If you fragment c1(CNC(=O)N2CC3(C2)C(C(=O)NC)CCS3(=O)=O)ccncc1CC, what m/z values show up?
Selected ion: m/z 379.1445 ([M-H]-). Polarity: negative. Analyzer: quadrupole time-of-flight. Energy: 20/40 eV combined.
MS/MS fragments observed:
LARGE (30-100%) | 217.0652
MEDIUM (5-30%) | 64.9718; 218.0747; 379.1418
SMALL (0-5%) | 153.1003; 178.0982
Ion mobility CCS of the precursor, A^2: 187.6
